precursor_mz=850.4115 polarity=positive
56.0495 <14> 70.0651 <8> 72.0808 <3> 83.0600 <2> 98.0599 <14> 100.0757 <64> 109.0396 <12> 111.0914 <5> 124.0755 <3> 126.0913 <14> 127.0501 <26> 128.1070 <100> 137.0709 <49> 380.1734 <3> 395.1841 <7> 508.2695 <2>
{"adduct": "[M+H]+", "formula": "C42H51N13O7", "precursor_ion": "C42H52N13O7+", "fragments": "137.0709 C7H9N2O+; 128.1070 C7H14NO+; 100.0757 C5H10NO+", "smiles": "CCn1nc(C)cc1C(=O)Nc1nc2cc(C(N)=O)cc(OC)c2n1CC=CCn1c(NC(=O)c2cc(C)nn2CC)nc2cc(C(N)=O)cc(OCCCN3CCOCC3)c21", "name": "diABZI STING agonist-1", "instrument": "Orbitrap ID-X, MSn scans merged into one pseudo-MS2", "collision_energy": "stepped or merged NCE 20/30/40/60"}
